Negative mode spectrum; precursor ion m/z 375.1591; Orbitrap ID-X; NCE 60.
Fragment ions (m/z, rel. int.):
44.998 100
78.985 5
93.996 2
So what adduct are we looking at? [M+HCOO]-. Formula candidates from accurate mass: C10H27ClN6O2S (+1.3 ppm), C15H26N2O4S (-1.3 ppm), C13H20F2N6O2 (-2.1 ppm), C23H22O2 (-3.3 ppm), C12H27FN2O5S (-4.8 ppm); 24 CHNOPSFCl formulas within 5 ppm. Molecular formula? C15H26N2O4S.
